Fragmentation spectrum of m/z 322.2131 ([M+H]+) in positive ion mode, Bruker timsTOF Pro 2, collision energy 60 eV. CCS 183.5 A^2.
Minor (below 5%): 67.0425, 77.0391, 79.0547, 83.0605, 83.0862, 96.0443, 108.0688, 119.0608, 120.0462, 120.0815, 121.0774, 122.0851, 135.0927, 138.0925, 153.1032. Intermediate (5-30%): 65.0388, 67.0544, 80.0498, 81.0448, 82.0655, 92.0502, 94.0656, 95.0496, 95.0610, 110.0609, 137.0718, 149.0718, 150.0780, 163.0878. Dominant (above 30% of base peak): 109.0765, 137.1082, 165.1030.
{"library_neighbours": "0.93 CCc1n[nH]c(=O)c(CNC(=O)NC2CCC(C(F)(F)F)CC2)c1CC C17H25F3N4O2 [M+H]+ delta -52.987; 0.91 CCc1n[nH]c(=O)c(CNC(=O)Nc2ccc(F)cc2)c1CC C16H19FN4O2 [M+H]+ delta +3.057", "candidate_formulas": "C17H27N3O3 (+1.8 ppm), C16H32ClNO3 (-3.9 ppm), C17H30ClF2N (+7.3 ppm), C14H31N3O3S (-8.7 ppm); 15 CHNOPSFCl formulas within 10 ppm", "formula": "C17H27N3O3", "fragments": "165.1030 C9H13N2O+, 137.1082 C8H13N2+, 109.0765 C6H9N2+, 94.0656 C6H8N+, 82.0655 C5H8N+", "groups": "amide", "smiles": "CCc1n[nH]c(=O)c(CNC(=O)COC2CCCCC2)c1CC", "name": "2-(cyclohexyloxy)-N-[(5,6-diethyl-3-oxo-2,3-dihydropyridazin-4-yl)methyl]acetamide"}
